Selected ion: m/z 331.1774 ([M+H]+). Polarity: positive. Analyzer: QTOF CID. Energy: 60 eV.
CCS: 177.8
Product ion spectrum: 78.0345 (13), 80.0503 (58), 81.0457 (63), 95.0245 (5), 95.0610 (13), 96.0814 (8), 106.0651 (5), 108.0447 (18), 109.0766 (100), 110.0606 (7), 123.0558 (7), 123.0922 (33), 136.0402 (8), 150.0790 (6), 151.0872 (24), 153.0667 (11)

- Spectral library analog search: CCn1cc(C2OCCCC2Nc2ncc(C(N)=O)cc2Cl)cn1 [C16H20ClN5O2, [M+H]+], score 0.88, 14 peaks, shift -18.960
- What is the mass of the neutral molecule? 330.1692
- Give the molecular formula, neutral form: C17H22N4O3
- Neutral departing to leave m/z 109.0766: C11H14N2O3
- Structure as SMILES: N(C(=O)c1ccn(C)c(=O)c1)C1CCCOC1c1cnn(CC)c1
